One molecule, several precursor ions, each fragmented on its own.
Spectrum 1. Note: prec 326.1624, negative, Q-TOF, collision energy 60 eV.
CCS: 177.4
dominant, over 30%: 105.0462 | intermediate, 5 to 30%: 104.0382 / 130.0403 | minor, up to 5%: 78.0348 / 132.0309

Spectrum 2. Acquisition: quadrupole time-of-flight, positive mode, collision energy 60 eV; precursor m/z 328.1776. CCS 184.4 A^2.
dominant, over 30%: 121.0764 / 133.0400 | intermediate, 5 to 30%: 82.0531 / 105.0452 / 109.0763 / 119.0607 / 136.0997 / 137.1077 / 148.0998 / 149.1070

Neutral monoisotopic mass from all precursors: 327.1697 from 326.1624 as [M-H]-; 327.1703 from 328.1776 as [M+H]+.
Molecular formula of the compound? C17H21N5O2. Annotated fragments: from the [M+H]+ precursor, 149.1070 C9H13N2+; 137.1077 C8H13N2+; 133.0400 C7H5N2O+; 121.0764 C7H9N2+; 119.0607 C7H7N2+. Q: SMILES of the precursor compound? CCn1ccnc1C1OCCC1CNC(=O)c1cc(C#N)[nH]c1C.
